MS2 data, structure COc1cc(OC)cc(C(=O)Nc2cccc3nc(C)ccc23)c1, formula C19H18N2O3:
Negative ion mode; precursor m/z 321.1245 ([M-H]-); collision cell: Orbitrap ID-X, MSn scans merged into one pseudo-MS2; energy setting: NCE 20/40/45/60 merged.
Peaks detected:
over 30%	321.124; 290.070; 305.093; 122.037
5 to 30%	306.101; 95.014; 44.998; 67.019; 261.067; 41.003; 65.003; 289.062; 49.008
